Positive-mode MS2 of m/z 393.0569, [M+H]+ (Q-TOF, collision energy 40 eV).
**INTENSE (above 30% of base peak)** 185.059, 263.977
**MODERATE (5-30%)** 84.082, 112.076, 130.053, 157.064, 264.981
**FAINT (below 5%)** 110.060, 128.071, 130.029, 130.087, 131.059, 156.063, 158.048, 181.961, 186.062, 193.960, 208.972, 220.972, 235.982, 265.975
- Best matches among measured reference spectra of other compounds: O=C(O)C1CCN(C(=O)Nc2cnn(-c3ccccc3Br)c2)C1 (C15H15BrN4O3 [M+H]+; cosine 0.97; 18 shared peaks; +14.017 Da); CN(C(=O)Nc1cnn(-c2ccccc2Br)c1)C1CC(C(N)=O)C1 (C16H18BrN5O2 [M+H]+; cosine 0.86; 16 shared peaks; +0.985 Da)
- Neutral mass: 392.0484
- Which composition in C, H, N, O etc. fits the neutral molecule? C16H17BrN4O3
- Output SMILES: O=C(O)C1CCN(C(=O)Nc2cnn(-c3ccccc3Br)c2)CC1
